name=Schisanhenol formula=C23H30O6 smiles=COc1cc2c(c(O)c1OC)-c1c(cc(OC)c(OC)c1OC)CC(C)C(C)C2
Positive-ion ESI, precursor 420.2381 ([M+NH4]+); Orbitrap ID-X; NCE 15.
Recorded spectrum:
- <5%: 340.165 371.185
- 5-30%: 179.085 180.088 180.102
- >30%: 403.211
